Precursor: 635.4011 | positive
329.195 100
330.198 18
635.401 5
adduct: [2M+Na]+
formula: C16H26N4O2
precursor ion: C32H52N8NaO4+
fragments: 329.195 C16H26N4NaO2+
rdbe: 6
instrument: Bruker timsTOF Pro 2
collision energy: 20 eV
ccs: 251.9
